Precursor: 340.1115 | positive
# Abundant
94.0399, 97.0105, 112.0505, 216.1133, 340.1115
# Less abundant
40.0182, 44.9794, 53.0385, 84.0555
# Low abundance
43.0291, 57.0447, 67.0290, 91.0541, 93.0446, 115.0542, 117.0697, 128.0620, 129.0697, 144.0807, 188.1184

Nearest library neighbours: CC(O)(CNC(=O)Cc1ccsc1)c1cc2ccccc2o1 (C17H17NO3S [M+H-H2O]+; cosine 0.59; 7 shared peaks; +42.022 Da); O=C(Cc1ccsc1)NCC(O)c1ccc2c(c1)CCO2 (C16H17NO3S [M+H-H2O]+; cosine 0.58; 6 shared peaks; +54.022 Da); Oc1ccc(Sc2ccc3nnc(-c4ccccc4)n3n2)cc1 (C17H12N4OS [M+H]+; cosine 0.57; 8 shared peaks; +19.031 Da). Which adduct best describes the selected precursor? [M+H]+. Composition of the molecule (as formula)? C18H17N3O2S. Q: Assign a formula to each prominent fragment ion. 216.1133 C12H14N3O+, 112.0505 C4H6N3O+, 97.0105 C5H5S+, 94.0399 C4H4N3+, 40.0182 C2H2N+. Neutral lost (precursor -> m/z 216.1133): C6H4OS. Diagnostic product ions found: 91.0541 = benzyl/tropylium. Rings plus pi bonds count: 12. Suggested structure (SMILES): O=C(Cc1ccsc1)N1CC(c2ccccc2)C(c2ncon2)C1. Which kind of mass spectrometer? Orbitrap ID-X, MSn scans merged into one pseudo-MS2. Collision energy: stepped or merged NCE 20/30/40/60.
